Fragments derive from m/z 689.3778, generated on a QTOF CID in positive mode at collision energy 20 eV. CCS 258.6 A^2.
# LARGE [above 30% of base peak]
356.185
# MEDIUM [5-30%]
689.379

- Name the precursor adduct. [2M+Na]+
- Formula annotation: C19H27NO4
